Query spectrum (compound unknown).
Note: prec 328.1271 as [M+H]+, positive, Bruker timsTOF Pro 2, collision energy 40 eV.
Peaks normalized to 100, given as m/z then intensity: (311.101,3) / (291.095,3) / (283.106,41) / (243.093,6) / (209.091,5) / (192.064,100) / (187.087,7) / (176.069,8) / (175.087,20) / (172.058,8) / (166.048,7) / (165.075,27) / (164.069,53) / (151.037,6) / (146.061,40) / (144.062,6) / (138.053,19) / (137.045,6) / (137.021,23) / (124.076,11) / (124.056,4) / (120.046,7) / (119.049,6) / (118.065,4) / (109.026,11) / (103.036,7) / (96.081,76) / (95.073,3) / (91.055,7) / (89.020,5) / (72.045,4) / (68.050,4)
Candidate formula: C15H16F3N3O2. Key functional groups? amide; tertiary amine; nitrile; benzene ring; pyrrolidine; trifluoromethyl. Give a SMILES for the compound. N#Cc1ccccc1OCCN1CC(C(N)=O)C(C(F)(F)F)C1. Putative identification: (3S,4S)-1-[2-(2-cyanophenoxy)ethyl]-4-(trifluoromethyl)pyrrolidine-3-carboxamide.
